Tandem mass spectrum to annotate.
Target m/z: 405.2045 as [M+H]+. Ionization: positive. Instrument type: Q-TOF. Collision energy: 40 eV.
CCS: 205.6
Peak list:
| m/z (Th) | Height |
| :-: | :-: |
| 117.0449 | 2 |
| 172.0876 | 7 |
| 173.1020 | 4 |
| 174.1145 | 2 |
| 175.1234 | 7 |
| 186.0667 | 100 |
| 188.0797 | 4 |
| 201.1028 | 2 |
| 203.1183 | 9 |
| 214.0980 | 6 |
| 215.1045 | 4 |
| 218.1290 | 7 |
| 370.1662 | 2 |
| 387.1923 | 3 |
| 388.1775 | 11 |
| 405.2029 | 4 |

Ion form [M+H]+; neutral M computed as 405.2045 - 1.0073 = 404.1972.
Tolerance 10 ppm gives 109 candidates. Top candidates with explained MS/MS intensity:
C19H25FN6O3 0.0 ppm, 99%
C13H26FN10O2P +2.6 ppm, 100%
C22H24N6O2 +2.8 ppm, 99%
Rather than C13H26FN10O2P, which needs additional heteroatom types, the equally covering C22H24N6O2 is selected (+2.8 ppm, RDBE 14).
What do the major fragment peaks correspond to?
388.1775 C22H22N5O2+, loss of ammonia (H3N)
218.1290 C12H16N3O+, loss of C10H9N3O
215.1045 C10H11N6+, loss of C12H14O2
214.0980 C12H12N3O+, loss of C10H13N3O
203.1183 C12H15N2O+, loss of C10H10N4O
186.0667 C10H8N3O+, loss of C12H17N3O
175.1234 C11H15N2+, loss of C11H10N4O2
172.0876 C10H10N3+, loss of C12H15N3O2
Substructure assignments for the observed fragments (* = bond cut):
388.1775 *C(=O)c1ccc(N2CCCCC2)c(NC(=O)c2nn(-c3ccccc3)nc2C)c1
218.1290 *Nc1cc(C(N)=O)ccc1N1CCCCC1
203.1183 *c1cc(C(N)=O)ccc1N1CCCCC1
186.0667 *C(=O)c1nn(-c2ccccc2)nc1C
Answer: C22H24N6O2, C(=O)(Nc1cc(C(N)=O)ccc1N1CCCCC1)c1nn(-c2ccccc2)nc1C
